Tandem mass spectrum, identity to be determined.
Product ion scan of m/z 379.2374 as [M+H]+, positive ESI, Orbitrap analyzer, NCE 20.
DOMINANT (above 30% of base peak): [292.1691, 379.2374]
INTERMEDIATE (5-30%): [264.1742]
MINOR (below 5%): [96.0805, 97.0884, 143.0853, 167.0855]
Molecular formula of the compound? C24H30N2O2. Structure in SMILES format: CCN1CC(CCN2CCOCC2)C(c2ccccc2)(c2ccccc2)C1=O. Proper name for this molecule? doxapram.
